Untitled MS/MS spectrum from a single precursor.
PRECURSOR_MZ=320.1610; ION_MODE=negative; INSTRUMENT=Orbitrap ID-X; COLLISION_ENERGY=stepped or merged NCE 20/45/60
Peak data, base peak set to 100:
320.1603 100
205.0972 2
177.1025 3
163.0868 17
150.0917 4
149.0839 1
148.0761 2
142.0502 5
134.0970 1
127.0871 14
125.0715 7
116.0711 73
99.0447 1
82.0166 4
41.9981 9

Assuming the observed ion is [M-H]-, M is 320.1610 + 1.0073 = 321.1683 Da.
Entry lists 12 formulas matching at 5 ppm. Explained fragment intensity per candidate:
C10H24N7O3P +1.4 ppm, 100%
C16H23N3O4 -1.8 ppm, 100%
C9H20FN9O3 +3.0 ppm, 100%
Coverage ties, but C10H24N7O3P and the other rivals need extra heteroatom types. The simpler C16H23N3O4 is right (-1.8 ppm; RDBE 7).
Subformula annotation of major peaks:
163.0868 C9H11N2O-, loss of C7H11NO3
142.0502 C6H8NO3-, loss of C10H14N2O
116.0711 C5H10NO2-, loss of C11H12N2O2
41.9981 CNO-, loss of C15H22N2O3; cyanate
Result: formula C16H23N3O4, SMILES CC(C)C(NC(=O)Cn1nc2c(cc1=O)CCCCC2)C(=O)O
Isomers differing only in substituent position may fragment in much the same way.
